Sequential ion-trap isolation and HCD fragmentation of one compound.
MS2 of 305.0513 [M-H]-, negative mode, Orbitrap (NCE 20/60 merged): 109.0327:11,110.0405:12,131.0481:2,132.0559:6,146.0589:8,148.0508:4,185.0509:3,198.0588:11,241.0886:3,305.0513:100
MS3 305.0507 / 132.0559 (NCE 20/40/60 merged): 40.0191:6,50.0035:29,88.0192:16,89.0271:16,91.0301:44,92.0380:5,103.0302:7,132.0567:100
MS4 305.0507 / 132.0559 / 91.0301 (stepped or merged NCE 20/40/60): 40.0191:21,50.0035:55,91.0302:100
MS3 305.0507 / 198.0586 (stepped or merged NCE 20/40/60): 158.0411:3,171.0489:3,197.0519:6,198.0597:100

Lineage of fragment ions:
C13H10FN4O2S-, minus C6H4FNO2S gives C7H6N3-, minus C2H3N gives C5H3N2-
{"formula": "C13H11FN4O2S", "smiles": "Cc1nnc2ccc(S(=O)(=O)Nc3ccc(F)cc3)cn12"}
